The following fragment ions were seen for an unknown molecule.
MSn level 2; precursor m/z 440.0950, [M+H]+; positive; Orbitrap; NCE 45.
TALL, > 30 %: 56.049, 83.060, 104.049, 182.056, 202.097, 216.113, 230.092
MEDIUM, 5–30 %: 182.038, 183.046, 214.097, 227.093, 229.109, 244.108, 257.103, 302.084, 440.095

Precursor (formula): C21H19ClN5O2S+. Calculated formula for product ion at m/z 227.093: C12H11N4O+. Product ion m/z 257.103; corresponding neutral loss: C8H6ClNS. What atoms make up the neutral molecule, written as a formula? C21H18ClN5O2S. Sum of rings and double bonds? 15. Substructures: lactam, thioether, benzene ring, pyrazole, aryl chloride. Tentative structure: Cc1c(N=C2SCC(=O)N2N=Cc2ccccc2Cl)c(=O)n(-c2ccccc2)n1C.
